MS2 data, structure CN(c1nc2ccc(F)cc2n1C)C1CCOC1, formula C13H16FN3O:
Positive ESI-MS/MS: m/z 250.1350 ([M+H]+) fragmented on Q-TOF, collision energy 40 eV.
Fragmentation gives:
136.0453 : 4; 137.0514 : 18; 149.0515 : 12; 150.0592 : 13; 151.0662 : 16; 162.0593 : 13; 163.0660 : 7; 164.0640 : 47; 165.0703 : 70; 175.0543 : 4; 178.0788 : 27; 179.0857 : 29; 180.0936 : 100; 189.0801 : 5; 190.0780 : 79; 204.0937 : 17; 218.1091 : 4; 222.1042 : 7; 235.1120 : 5; 250.1357 : 38
